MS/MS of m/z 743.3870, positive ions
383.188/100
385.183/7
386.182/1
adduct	[2M+Na]+
formula	C19H28N4OS
fragments	383.188 C19H28N4NaOS+
instrument	Bruker timsTOF Pro 2
collision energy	60 eV
ccs	286.3
